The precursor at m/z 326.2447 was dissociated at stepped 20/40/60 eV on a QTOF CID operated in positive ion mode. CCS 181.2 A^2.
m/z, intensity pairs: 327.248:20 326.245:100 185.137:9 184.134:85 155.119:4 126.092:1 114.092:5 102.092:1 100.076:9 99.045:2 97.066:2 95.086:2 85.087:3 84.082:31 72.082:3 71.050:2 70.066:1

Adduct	[M+H]+
Formula	C17H31N3O3
Smiles	CC1CN(CCC(=O)N2CCN(C)CC2)CC2(CCCOC2)O1
